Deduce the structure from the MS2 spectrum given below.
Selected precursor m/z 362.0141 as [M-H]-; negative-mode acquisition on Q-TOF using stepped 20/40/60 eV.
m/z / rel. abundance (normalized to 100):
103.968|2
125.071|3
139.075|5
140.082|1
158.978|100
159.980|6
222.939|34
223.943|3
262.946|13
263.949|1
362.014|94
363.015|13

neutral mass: 363.0211
fragments: 222.939 C7H5Cl2O2S-; 158.978 C7H5Cl2-
formula: C13H15Cl2N3O3S
rdbe: 7
groups: aniline nitrogen; sulfonamide; benzene ring; aryl chloride
smiles: o1nc(NS(=O)(=O)Cc2ccc(Cl)cc2Cl)nc1C(C)(C)C
